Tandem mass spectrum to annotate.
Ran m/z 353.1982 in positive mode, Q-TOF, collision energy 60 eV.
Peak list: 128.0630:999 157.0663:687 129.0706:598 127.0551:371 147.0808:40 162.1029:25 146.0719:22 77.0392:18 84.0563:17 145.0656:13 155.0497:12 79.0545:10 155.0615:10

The [M+H]+ assignment implies a neutral mass of 353.1982 - 1.0073 = 352.1909 Da.
Mass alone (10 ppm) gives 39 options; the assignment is C20H24N4O2, error +2.8 ppm, RDBE 11.
Product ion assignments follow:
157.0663 C11H9O+, loss of C9H16N4O
129.0706 C10H9+, loss of C10H16N4O2
128.0630 C10H8+, loss of C10H17N4O2
127.0551 C10H7+, loss of C10H18N4O2
Explained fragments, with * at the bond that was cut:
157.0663 *C(=O)c1ccc2c(c1)CCC=C2
129.0706 *c1ccc2c(c1)CCC=C2
128.0630 *c1ccc2c(c1)CCC=C2
127.0551 *c1ccc2c(c1)CCC=C2
The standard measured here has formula C20H24N4O2 and structure Cn1cnnc1C1CC(O)C(CNC(=O)c2ccc3c(c2)CCC=C3)C1.
